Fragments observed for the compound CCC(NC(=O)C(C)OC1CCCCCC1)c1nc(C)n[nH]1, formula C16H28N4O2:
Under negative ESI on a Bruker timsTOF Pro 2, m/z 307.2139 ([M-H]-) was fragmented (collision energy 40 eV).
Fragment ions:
ABUNDANT at m/z 88.0409 [C3H6NO2-]; 122.0729 [C6H8N3-].
LESS ABUNDANT at m/z 111.0815 [C7H11O-]; 184.1339 [C10H18NO2-].
LOW ABUNDANCE at m/z 70.0320; 82.0410 [C3H4N3-]; 113.0966 [C7H13O-]; 139.0987 [C6H11N4-].
